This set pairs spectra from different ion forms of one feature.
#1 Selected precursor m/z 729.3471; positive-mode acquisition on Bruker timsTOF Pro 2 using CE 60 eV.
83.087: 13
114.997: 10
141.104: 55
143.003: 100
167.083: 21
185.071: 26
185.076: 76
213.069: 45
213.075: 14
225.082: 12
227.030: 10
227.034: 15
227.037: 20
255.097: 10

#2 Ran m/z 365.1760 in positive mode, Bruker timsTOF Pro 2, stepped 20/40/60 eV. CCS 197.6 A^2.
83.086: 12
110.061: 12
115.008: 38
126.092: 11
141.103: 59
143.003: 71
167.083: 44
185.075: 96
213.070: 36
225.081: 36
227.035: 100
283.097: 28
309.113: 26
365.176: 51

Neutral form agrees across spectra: 364.1699 from 729.3471 as [2M+H]+, 364.1687 from 365.1760 as [M+H]+.
Determine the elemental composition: C16H24N6O2S. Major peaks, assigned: from the [M+H]+ precursor, 185.075 C8H13N2OS+, 167.083 C8H11N2O2+, 143.003 C3H3N4OS+, 141.103 C7H13N2O+, 115.008 C2H3N4S+. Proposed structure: S(CC(=O)Nc1cc(C(C)(C)C)no1)c1nnnn1C1CCCCC1.
